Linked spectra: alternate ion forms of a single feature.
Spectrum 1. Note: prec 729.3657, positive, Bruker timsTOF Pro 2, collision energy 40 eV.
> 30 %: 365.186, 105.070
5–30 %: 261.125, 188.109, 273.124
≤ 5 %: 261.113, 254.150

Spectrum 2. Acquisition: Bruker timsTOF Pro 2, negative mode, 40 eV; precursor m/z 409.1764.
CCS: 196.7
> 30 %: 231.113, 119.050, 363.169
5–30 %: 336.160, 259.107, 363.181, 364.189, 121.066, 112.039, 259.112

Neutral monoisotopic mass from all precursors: 364.1792 from 729.3657 as [2M+H]+, 364.1782 from 409.1764 as [M+HCOO]-.
Question: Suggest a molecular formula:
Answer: C22H24N2O3
Question: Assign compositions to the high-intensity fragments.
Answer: from the [M+HCOO]- precursor, 363.169 C22H23N2O3-; 336.160 C21H22NO3-; 259.107 C14H15N2O3-; 231.113 C13H15N2O2-; 119.050 C8H7O-
Question: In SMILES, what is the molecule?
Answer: Cc1ccc(CN2C(=O)CCC2C(=O)N2CCc3cc(O)ccc3C2)cc1
Question: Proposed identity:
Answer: 5-(6-hydroxy-1,2,3,4-tetrahydroisoquinoline-2-carbonyl)-1-[(4-methylphenyl)methyl]pyrrolidin-2-one
